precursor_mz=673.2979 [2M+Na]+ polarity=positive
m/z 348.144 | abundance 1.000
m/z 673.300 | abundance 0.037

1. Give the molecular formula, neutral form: C17H19N5O2
2. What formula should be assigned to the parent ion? C34H38N10NaO4+
3. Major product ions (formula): 348.144 C17H19N5NaO2+
4. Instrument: Bruker timsTOF Pro 2
5. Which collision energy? stepped 20/40/60 eV
6. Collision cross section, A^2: 255.2
